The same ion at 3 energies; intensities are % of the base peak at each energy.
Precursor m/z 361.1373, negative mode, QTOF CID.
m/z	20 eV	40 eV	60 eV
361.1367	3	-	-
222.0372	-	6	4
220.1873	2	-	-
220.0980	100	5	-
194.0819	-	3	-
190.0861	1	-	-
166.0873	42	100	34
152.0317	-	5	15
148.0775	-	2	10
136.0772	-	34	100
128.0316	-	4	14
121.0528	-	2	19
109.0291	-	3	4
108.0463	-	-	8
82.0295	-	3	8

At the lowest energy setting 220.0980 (C12H14NO3-) is the base peak; at the highest, 136.0772 (C8H10NO-) is.
Adduct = [M-H]-
Fragments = 220.0980 C12H14NO3-, 166.0873 C9H12NO2-, 152.0317 C8H4F2N-, 136.0772 C8H10NO-, 128.0316 C6H4F2N-, 121.0528 C7H7NO-
Formula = C19H20F2N2O3
Smiles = C#CC(NC(=O)C1CC(=O)N(c2ccc(F)c(F)c2)C1)C1CCOCC1
